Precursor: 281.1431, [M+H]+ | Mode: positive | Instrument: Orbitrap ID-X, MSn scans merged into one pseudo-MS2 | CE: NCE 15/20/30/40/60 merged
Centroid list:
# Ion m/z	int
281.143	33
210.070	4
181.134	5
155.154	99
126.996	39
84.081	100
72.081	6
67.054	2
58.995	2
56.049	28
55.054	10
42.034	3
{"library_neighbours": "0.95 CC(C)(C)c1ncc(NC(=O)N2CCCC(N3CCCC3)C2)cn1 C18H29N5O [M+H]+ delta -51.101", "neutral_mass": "280.1358", "candidate_formulas": "C13H20N4OS (+0.1 ppm), C14H26Cl2O (-0.9 ppm), C12H22ClFN2O2 (+1.6 ppm), C8H15F3N8 (-4.8 ppm); 9 CHNOPSFCl formulas within 5 ppm", "formula": "C13H20N4OS", "groups": "tertiary amine; urea; pyrrolidine; thiazole", "smiles": "O=C(Nc1nccs1)N1CCCC1CN1CCCC1"}
